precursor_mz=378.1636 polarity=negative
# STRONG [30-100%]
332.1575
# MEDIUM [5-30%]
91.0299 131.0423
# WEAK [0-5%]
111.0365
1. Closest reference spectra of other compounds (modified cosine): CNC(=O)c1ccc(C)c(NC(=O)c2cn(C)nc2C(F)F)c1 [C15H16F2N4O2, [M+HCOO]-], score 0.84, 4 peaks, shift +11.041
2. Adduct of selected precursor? [M+HCOO]-
3. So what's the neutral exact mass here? 333.1653
4. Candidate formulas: C18H21F2N3O (+0.4 ppm), C8H22F3N9S (-5.1 ppm), C12H23F4N3O3 (-6.5 ppm), C8H25ClFN9S (+8.3 ppm); 34 CHNOPSFCl formulas within 10 ppm
5. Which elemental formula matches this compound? C18H21F2N3O
6. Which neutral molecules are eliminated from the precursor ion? CH2O2 (formic acid from the adduct) to 332.1575
7. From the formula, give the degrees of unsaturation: 9
8. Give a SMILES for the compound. Cn1ncc(C(=O)NC2CCCC2Cc2ccccc2)c1C(F)F
9. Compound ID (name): N-(2-benzylcyclopentyl)-5-(difluoromethyl)-1-methyl-1H-pyrazole-4-carboxamide
10. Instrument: Bruker timsTOF Pro 2
11. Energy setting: 20/40/60 eV combined
12. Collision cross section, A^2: 190.5
